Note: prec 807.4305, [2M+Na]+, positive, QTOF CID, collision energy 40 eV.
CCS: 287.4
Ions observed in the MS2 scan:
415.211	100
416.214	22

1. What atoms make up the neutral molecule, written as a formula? C23H28N4O2
